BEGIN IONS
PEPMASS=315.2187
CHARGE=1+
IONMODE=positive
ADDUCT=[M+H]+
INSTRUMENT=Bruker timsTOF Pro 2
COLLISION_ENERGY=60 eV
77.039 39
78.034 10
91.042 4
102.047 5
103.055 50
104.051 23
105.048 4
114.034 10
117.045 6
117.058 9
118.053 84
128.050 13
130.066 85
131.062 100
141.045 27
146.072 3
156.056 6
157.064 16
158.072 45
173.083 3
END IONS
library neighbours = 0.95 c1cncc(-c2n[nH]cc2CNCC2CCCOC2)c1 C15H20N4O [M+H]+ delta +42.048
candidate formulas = C10H28ClFN8 (+1.5 ppm), C18H26N4O (+2.4 ppm), C16H31N2O2P (-2.8 ppm), C17H31ClN2O (-3.4 ppm), C15H30N4OS (-8.3 ppm); 13 CHNOPSFCl formulas within 10 ppm
formula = C18H26N4O
precursor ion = C18H27N4O+
fragments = 158.072 C9H8N3+; 131.062 C8H7N2+; 118.053 C7H6N2+
rdbe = 8
groups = secondary amine; pyridine; pyrazole
smiles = O1CCC(CNCc2c[nH]nc2-c2cccnc2)C1C(C)(C)C
name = {[(2S,3R)-2-tert-butyloxolan-3-yl]methyl}({[3-(pyridin-3-yl)-1H-pyrazol-4-yl]methyl})amine
